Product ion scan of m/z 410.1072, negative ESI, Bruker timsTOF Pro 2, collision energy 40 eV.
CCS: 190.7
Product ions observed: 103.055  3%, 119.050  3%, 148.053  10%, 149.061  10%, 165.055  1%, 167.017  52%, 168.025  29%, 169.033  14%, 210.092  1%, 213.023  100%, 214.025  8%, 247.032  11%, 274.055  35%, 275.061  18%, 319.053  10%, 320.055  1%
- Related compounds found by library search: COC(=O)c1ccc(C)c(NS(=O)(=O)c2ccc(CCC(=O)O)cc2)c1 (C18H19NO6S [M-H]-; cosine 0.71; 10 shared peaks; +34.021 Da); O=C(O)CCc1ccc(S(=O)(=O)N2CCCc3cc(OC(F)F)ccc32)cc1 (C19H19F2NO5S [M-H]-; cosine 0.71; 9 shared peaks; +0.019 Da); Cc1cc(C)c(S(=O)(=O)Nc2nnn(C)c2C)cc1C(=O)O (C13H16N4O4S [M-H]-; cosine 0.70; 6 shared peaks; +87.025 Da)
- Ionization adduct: [M-H]-
- Formula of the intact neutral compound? C22H21NO5S
- Structure, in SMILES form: O=C(O)CCc1ccc(S(=O)(=O)Nc2ccc(OCc3ccccc3)cc2)cc1
